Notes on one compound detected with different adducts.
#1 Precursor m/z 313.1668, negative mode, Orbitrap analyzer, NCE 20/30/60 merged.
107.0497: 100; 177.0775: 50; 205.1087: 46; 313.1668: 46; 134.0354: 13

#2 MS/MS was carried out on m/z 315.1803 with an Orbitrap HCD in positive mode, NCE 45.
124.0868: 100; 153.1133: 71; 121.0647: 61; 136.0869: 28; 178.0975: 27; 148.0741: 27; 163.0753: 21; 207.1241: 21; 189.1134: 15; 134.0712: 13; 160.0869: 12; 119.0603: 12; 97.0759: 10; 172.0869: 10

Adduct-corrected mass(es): 314.1741 from 313.1668 as [M-H]-; 314.1730 from 315.1803 as [M+H]+.
formula: C17H22N4O2
fragments: from the [M+H]+ precursor, 178.0975 C9H12N3O+, 153.1133 C7H13N4+, 136.0869 C7H10N3+, 124.0868 C6H10N3+, 121.0647 C8H9O+
smiles: [nH]1ncc(NC(=O)CCOc2cccc(C)c2)c1C1CCNC1
